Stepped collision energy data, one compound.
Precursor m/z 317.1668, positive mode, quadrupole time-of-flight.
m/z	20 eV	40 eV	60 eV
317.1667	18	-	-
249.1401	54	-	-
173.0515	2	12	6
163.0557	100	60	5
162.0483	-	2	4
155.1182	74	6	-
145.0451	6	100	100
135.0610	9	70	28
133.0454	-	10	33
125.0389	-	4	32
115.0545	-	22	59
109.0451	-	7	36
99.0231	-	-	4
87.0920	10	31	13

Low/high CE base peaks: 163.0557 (C10H8FO+) / 145.0451 (C10H6F+).
Precursor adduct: [M+H]+. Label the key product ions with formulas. 249.1401 C14H18FN2O+; 163.0557 C10H8FO+; 155.1182 C8H15N2O+; 145.0451 C10H6F+; 135.0610 C9H8F+; 133.0454 C9H6F+; 125.0389 C10H5+; 115.0545 C9H7+. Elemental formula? C18H21FN2O2. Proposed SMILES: O=C(C1CC1)N1CCN(C(=O)C2CC2c2ccc(F)cc2)CC1. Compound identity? 1-cyclopropanecarbonyl-4-[2-(4-fluorophenyl)cyclopropanecarbonyl]piperazine.
